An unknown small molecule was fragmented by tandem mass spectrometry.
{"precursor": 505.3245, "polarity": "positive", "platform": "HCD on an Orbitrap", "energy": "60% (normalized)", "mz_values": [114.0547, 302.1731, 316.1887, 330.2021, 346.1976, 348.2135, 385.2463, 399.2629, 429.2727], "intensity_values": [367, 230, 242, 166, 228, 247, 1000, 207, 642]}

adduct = [M+H]+
neutral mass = 504.3173
precursor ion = C24H41N8O4+
fragments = 429.2727 C21H33N8O2+, 385.2463 C19H29N8O+, 348.2135 C16H26N7O2+, 346.1976 C16H24N7O2+, 330.2021 C16H24N7O+, 316.1887 C15H22N7O+, 302.1731 C14H20N7O+
formula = C24H40N8O4
rdbe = 9
class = Organonitrogen compounds / Amines
groups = alcohol, aniline nitrogen, piperidine, pyrimidine
smiles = OCCN(CCO)c1nc(N2CCCCC2)c2nc(N(CCO)CCO)nc(N3CCCCC3)c2n1
name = dipyridamole
main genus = Prangos
